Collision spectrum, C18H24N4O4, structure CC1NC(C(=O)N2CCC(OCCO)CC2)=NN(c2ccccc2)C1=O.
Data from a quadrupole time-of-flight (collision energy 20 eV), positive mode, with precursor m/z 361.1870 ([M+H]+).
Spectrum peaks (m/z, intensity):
# m/z	Relative
180.114	19
245.104	6
299.151	100
361.187	50
